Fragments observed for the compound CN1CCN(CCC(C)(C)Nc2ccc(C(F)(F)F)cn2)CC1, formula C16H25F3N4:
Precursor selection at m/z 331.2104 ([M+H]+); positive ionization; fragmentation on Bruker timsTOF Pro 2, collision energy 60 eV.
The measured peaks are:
70.066:36 98.085:39 113.108:32 146.022:32 163.049:100 175.051:24 203.080:81 231.111:18
CCS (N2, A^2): 171.7
